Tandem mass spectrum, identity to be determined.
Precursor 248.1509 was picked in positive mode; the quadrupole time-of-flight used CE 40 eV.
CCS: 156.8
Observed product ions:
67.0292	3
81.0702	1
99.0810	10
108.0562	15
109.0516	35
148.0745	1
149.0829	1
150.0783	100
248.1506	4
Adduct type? [M+H]+. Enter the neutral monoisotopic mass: 247.1433. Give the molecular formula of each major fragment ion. 150.0783 C6H8N5+, 99.0810 C6H11O+. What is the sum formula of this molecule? C12H17N5O. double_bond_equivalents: 7. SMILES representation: Cc1cc(NC(C)C2CCCO2)n2ncnc2n1.
